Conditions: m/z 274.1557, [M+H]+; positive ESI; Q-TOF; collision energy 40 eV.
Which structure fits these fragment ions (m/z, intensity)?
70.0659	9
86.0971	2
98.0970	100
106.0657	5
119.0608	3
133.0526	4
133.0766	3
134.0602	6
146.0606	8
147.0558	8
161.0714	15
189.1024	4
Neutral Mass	273.1477
Fragments	161.0714 C9H9N2O+; 98.0970 C6H12N+; 70.0659 C4H8N+
Formula	C15H19N3O2
Smiles	c1cc2c(cc1NC(=O)CN(CC)C1CC1)CC(=O)N2
